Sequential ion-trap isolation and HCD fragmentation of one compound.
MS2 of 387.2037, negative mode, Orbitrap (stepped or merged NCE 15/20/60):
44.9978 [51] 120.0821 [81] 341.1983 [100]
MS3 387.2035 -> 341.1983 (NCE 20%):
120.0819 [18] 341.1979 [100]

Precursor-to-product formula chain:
C20H27N4O4- -(CH2O2)-> C19H25N4O2-
The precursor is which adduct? [M+HCOO]-. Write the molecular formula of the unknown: C19H26N4O2. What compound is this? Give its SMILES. C(=O)(Nc1ccc(C)c(C)c1)C(C)Nc1cnn(CC2CCCO2)c1.
